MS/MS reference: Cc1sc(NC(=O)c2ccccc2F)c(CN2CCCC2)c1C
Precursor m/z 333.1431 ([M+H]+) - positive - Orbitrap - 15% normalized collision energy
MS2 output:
72.0804 18 C4H10N+
123.0249 2
166.0318 2 C8H8NOS+
262.0693 100 C14H13FNOS+
333.1427 12 C18H22FN2OS+
